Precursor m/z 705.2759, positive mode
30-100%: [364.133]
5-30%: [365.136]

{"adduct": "[2M+Na]+", "formula": "C20H20FNO3", "instrument": "Bruker timsTOF Pro 2", "collision_energy": "40 eV", "ccs": "253.1"}
